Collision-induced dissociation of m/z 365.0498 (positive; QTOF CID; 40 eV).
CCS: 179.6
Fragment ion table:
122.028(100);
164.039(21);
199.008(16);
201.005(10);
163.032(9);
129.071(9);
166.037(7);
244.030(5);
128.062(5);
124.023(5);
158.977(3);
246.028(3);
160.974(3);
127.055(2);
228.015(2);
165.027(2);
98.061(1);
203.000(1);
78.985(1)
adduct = [M+H]+
formula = C14H18Cl2N2O3S
smiles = CN(CC(=O)N1CCCC1c1ccc(Cl)c(Cl)c1)S(C)(=O)=O
name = N-{2-[2-(3,4-dichlorophenyl)pyrrolidin-1-yl]-2-oxoethyl}-N-methylmethanesulfonamide
